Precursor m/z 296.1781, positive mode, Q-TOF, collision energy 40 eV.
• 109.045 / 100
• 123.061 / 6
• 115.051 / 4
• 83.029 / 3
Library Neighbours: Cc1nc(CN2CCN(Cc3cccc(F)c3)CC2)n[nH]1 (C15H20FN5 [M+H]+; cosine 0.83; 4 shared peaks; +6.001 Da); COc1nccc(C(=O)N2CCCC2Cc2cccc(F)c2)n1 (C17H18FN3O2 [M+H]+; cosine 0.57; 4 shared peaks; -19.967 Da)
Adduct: [M+H]+
Candidate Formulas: C17H26ClNO (+1.8 ppm), C14H27ClFNO2 (-2.1 ppm), C15H22FN3O2 (+4.1 ppm), C18H21N3O (+8.0 ppm), C20H22FN (-9.5 ppm); 16 CHNOPSFCl formulas within 10 ppm
Formula: C15H22FN3O2
Precursor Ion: C15H23FN3O2+
Fragments: 123.061 C8H8F+, 115.051 C4H7N2O2+, 109.045 C7H6F+
Diagnostic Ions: 109.045 = fluorobenzyl
Smiles: CNC(=O)NC(=O)CNC(Cc1ccc(F)cc1)C(C)C
